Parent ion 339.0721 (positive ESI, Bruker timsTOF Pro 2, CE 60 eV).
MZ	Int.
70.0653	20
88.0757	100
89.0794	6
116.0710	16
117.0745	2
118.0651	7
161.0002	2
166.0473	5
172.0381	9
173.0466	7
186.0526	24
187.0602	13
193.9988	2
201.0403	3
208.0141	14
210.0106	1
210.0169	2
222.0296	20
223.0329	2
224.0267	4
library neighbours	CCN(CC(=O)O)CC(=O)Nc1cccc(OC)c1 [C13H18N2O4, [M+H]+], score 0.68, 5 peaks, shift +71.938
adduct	[M+H]+
neutral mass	338.0645
formula	C13H14ClF3N2O3
fragments	208.0141 C8H6ClF3N+; 186.0526 C9H7F3N+; 116.0710 C5H10NO2+; 88.0757 C4H10NO+; 70.0653 C4H8N+
smiles	CC(C(=O)O)N(C)CC(=O)Nc1ccc(Cl)c(C(F)(F)F)c1
